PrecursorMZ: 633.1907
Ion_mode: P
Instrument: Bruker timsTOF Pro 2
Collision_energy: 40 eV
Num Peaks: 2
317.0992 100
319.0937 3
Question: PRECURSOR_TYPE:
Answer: [2M+H]+
Question: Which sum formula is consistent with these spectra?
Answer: C13H20N2O3S2
Question: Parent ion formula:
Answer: C26H41N4O6S4+
